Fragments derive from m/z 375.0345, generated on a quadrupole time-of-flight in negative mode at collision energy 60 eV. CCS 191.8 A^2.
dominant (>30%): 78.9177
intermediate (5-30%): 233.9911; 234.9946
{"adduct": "[M-H]-", "formula": "C17H17BrN2O3", "fragments": "233.9911 C11H9BrN-; 78.9177 Br-", "smiles": "Cn1c(C(=O)N2CCC(C(=O)O)C2)ccc1-c1ccc(Br)cc1", "name": "1-[5-(4-bromophenyl)-1-methyl-1H-pyrrole-2-carbonyl]pyrrolidine-3-carboxylic acid"}
